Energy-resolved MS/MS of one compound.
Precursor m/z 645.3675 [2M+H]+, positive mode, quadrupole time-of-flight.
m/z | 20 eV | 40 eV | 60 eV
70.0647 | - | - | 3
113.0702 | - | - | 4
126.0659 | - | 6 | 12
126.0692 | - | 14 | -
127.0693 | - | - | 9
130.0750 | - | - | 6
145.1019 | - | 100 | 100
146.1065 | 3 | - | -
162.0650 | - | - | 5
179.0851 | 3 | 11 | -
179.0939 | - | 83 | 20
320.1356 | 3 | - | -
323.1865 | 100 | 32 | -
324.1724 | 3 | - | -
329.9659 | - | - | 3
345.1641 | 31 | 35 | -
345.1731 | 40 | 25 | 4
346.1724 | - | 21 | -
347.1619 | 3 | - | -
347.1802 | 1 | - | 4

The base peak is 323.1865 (C19H23N4O+) when the collision energy is low and 145.1019 (C11H13+) when it is high.
1. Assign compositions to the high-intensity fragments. 323.1865 C19H23N4O+; 179.0939 C8H11N4O+; 145.1019 C11H13+; 126.0659 C5H8N3O+
2. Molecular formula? C19H22N4O
3. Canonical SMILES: c1(C)c(C(=O)NC2c3ccccc3CCC2C)cnn1CCC#N
